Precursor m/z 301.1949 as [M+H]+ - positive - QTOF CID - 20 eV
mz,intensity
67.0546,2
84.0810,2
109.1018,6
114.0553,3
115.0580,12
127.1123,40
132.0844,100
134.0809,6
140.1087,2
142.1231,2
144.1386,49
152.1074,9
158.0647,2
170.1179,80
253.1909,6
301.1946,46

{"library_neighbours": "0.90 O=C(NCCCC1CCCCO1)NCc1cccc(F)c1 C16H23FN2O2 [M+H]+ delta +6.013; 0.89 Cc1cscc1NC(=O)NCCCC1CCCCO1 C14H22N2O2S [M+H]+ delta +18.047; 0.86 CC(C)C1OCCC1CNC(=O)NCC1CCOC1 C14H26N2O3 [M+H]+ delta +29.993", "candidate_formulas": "C15H28N2O2S (+1.6 ppm), C10H23F3N6O (-3.1 ppm), C12H26F2N2O4 (+5.2 ppm), C17H26F2O2 (-8.2 ppm), C13H27F3N2S (+9.7 ppm); 14 CHNOPSFCl formulas within 10 ppm", "formula": "C15H28N2O2S", "neutral_losses": "CH4S (methanethiol) to 253.1909", "smiles": "CSC1CCC(NC(=O)NCCCC2CCCCO2)C1", "name": "3-[3-(methylsulfanyl)cyclopentyl]-1-[3-(oxan-2-yl)propyl]urea"}
